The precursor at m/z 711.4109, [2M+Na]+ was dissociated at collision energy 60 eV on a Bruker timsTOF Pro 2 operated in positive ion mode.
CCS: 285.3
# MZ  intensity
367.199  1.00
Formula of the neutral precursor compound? C20H28N2O3. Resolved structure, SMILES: O=C(COC1CCCCC1)Nc1ccccc1C(=O)NC1CCCC1. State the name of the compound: 2-[2-(cyclohexyloxy)acetamido]-N-cyclopentylbenzamide.
